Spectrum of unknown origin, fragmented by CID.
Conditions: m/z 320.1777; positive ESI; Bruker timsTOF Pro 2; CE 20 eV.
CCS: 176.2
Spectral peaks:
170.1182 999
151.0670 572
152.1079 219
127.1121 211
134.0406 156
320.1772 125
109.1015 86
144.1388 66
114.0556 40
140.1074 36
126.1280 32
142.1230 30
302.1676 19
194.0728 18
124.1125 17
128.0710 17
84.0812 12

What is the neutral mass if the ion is [M+H]+? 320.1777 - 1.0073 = 319.1704 Da.
Considering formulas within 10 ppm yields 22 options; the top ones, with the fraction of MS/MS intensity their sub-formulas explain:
C18H26NO2P +1.0 ppm, 62%
C14H23F2N3O3 -1.0 ppm, 62%
C17H22FN3O2 +2.6 ppm, 91%
Since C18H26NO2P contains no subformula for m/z 134.0406, and C17H22FN3O2 yields C8H5FN+, the latter is preferred.
Formula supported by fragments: C17H22FN3O2, +2.6 ppm, RDBE 8.
Major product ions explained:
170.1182 C9H16NO2+, loss of C8H7FN2
151.0670 C8H8FN2+, loss of C9H15NO2
144.1388 C8H18NO+, loss of C9H5FN2O
134.0406 C8H5FN+, loss of C9H18N2O2
127.1121 C8H15O+, loss of C9H8FN3O
114.0556 C5H8NO2+, loss of C12H15FN2
109.1015 C8H13+, loss of C9H10FN3O2
Give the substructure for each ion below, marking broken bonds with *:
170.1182 *C(=O)NCCCC1CCCCO1
151.0670 *NCc1cc(C#N)ccc1F
144.1388 *NCCCC1CCCCO1
134.0406 *Cc1cc(C#N)ccc1F
Thus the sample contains 3-[(5-cyano-2-fluorophenyl)methyl]-1-[3-(oxan-2-yl)propyl]urea (C17H22FN3O2), drawn as N#Cc1ccc(F)c(CNC(=O)NCCCC2CCCCO2)c1.
